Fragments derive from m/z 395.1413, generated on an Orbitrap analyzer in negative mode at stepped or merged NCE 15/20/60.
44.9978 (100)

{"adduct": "[M+HCOO]-", "formula": "C21H19FN2O2", "smiles": "n1c(C)cc(C(=O)N2CCC(O)(c3ccc(F)cc3)C2)c2ccccc12"}
